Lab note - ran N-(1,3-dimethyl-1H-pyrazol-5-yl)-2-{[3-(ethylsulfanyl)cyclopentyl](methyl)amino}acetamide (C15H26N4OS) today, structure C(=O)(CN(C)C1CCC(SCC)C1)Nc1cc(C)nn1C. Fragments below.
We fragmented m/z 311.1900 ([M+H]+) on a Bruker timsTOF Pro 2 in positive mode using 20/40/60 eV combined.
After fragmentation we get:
67.054 19
75.026 3
112.088 9
129.074 11
172.116 100
174.112 6
183.125 4
311.191 54
CCS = 177.7
